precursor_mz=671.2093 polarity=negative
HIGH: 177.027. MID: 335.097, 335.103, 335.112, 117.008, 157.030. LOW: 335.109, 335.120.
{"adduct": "[2M-H]-", "formula": "C17H15F3N2O2", "smiles": "O=C(Cc1ccc2c(c1)CCC2)Nc1cc(C(F)(F)F)c[nH]c1=O", "instrument": "Bruker timsTOF Pro 2", "collision_energy": "20/40/60 eV combined", "ccs": "244.1"}
